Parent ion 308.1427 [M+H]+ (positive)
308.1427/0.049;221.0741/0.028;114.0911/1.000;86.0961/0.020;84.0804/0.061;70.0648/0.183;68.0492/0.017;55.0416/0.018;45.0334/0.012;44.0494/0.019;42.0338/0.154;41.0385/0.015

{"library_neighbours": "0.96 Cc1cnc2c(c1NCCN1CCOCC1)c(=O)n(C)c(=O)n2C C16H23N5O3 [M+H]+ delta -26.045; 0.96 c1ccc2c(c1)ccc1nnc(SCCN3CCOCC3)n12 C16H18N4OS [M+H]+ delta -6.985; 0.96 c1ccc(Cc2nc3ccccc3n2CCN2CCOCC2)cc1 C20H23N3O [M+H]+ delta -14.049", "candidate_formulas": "C15H21N3O2S (-0.1 ppm), C23H17N (-2.2 ppm), C8H21N9S2 (-2.3 ppm); 15 CHNOPSFCl formulas within 5 ppm", "formula": "C15H21N3O2S", "class": "Organoheterocyclic compounds > Benzimidazoles", "smiles": "CCOc1ccc2nc(SCCN3CCOCC3)[nH]c2c1", "name": "Fabomotizole", "instrument": "Orbitrap ID-X, MSn scans merged into one pseudo-MS2", "collision_energy": "merged NCE 20/30/40/60"}
